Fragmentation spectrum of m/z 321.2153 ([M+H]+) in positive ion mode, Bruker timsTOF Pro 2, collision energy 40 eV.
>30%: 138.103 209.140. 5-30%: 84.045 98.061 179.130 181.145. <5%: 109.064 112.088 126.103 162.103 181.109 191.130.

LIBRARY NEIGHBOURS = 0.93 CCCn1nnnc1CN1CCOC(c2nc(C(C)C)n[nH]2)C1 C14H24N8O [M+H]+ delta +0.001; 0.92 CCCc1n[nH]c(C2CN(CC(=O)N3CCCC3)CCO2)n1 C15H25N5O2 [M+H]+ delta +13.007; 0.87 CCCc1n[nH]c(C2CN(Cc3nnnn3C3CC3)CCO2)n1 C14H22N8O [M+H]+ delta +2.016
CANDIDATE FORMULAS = C14H24N8O (+2.2 ppm), C19H26F2N2 (+5.1 ppm), C13H28N4O5 (+6.4 ppm), C16H33ClN2S (+8.5 ppm); 15 CHNOPSFCl formulas within 10 ppm
FORMULA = C14H24N8O
FRAGMENTS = 209.140 C10H17N4O+, 191.130 C10H15N4+, 181.145 C9H17N4+, 179.130 C9H15N4+, 138.103 C7H12N3+, 126.103 C6H12N3+, 98.061 C5H8NO+, 84.045 C4H6NO+
SMILES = c1(CCC)n[nH]c(C2CN(Cc3nnnn3CCC)CCO2)n1
